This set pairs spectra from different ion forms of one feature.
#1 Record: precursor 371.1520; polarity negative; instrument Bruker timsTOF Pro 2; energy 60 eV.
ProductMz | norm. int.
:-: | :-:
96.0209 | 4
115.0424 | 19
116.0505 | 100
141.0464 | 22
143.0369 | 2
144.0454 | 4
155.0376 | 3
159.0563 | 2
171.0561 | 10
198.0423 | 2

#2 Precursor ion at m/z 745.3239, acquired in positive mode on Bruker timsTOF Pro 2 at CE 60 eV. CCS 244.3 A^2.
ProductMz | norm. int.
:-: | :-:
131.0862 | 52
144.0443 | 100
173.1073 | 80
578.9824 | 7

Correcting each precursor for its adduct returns 372.1593 from 371.1520 as [M-H]-; 372.1583 from 745.3239 as [2M+H]+.
1. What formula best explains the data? C22H20N4O2
2. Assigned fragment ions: from the [2M+H]+ precursor, 173.1073 C11H13N2+, 144.0443 C9H6NO+, 131.0862 C10H11+
3. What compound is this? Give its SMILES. O=C(NCc1nc(C2CCCc3ccccc32)no1)c1cc2ccccc2[nH]1
